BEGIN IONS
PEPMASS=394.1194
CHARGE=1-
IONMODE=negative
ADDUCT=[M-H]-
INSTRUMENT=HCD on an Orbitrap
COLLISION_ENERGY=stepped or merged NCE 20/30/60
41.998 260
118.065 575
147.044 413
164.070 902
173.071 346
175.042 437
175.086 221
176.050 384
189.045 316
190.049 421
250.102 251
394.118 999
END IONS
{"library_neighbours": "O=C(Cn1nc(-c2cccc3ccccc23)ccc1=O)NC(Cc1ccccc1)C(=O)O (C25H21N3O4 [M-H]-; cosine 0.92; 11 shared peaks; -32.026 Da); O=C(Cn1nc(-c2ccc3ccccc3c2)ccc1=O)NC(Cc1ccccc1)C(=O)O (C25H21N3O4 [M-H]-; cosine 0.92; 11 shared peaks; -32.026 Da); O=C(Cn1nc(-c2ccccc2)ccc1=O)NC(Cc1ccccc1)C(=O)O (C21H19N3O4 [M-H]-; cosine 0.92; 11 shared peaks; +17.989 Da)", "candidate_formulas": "C10H27Cl2N7O3S (-1.6 ppm), C18H22ClF4NO2 (-2.1 ppm), C21H18FN3O4 (-3.7 ppm), C18H22ClN3O5 (+4.8 ppm); 76 CHNOPSFCl formulas within 5 ppm", "formula": "C21H18FN3O4", "fragments": "190.049 C10H8NO3-; 164.070 C9H10NO2-; 118.065 C8H8N-", "diagnostic_ions": "41.998 = cyanate", "smiles": "O=C(Cn1nc(-c2ccccc2F)ccc1=O)NC(Cc1ccccc1)C(=O)O"}
